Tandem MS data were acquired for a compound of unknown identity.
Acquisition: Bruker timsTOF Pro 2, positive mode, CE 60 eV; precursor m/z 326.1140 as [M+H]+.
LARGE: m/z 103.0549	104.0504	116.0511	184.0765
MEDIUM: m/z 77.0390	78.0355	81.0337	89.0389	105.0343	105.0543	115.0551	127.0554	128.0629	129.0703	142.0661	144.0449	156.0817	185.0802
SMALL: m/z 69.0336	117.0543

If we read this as [M+H]+, the neutral should be 326.1140 - 1.0073 = 325.1067 Da.
Entry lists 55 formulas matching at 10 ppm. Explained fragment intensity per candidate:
C17H15N3O4 +1.4 ppm, 97%
C14H16FN3O5 -2.1 ppm, 100%
C11H16N7O3P +4.6 ppm, 100%
Result: C17H15N3O4 (+1.4 ppm, RDBE 12). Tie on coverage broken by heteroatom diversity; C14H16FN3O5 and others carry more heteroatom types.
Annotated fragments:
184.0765 C12H10NO+, loss of C5H6N2O3
156.0817 C11H10N+, loss of C6H6N2O4
144.0449 C9H6NO+, loss of C8H10N2O3
142.0661 C10H8N+, loss of C7H8N2O4
116.0511 C8H6N+, loss of C9H10N2O4
78.0355 C5H4N+, loss of C12H12N2O4
77.0390 C6H5+, loss of C11H11N3O4; phenyl
Candidate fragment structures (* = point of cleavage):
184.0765 *c1nc(-c2ccccc2)oc1C1CC1
144.0449 *c1nc(-c2ccccc2)oc1*
77.0390 *c1ccccc1
The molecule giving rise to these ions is Cc1nonc1COC(=O)c1nc(-c2ccccc2)oc1C1CC1 (C17H15N3O4).
